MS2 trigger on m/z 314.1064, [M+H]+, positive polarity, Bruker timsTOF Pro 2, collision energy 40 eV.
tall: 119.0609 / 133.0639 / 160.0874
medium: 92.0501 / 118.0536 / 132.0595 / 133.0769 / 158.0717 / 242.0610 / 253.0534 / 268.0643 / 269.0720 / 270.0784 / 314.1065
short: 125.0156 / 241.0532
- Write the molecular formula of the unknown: C17H16ClN3O
- SMILES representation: Clc1ccc(C2CN(c3nc4ccccc4[nH]3)CCO2)cc1
